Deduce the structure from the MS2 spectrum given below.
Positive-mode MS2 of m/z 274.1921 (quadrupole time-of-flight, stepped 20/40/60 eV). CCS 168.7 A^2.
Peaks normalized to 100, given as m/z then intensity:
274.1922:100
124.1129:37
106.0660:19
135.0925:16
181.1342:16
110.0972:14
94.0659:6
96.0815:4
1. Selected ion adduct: [M+H]+
2. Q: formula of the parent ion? C16H24N3O+
3. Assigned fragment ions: 135.0925 C8H11N2+, 124.1129 C8H14N+, 106.0660 C7H8N+
4. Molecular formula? C16H23N3O
5. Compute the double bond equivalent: 7
6. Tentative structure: c1ccnc(CCNC(=O)C23CCCN(CCC2)C3)c1
